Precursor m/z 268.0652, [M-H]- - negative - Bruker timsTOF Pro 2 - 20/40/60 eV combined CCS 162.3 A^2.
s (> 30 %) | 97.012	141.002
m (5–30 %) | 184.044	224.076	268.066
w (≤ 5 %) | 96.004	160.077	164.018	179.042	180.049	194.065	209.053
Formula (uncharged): C12H15NO4S
Molecule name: 2-[4-(4-methylthiophene-3-carbonyl)morpholin-2-yl]acetic acid
Best-matching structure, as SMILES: Cc1cscc1C(=O)N1CCOC(CC(=O)O)C1
